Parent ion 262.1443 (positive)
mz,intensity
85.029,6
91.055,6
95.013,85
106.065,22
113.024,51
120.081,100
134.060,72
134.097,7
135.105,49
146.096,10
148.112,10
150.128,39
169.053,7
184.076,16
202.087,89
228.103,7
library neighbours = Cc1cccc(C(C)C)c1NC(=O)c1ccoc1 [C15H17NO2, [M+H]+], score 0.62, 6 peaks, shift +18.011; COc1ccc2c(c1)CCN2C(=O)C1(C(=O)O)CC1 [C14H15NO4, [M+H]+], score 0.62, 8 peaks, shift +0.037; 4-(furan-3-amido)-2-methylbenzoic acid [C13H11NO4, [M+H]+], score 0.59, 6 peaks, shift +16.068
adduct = [M+H]+
neutral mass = 261.1365
formula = C15H19NO3
smiles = CC(C)c1ccc(N(C)C(=O)C2(C(=O)O)CC2)cc1
instrument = Bruker timsTOF Pro 2
collision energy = 40 eV
ccs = 241.6
